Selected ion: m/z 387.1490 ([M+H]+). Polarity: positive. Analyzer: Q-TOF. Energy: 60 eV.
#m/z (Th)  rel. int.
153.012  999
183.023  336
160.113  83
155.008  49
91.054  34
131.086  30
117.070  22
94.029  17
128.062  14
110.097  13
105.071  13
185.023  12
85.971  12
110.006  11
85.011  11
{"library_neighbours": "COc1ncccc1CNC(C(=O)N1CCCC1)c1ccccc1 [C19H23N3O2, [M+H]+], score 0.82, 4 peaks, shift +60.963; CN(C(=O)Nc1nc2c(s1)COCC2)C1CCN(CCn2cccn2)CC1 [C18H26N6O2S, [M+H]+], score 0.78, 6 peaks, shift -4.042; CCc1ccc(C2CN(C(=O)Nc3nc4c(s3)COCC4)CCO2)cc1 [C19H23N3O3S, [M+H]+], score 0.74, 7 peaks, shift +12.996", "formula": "C19H22N4O3S", "rdbe": "11", "smiles": "NC(=O)C1(c2ccccc2)CCN(C(=O)Nc2nc3c(s2)COCC3)CC1"}
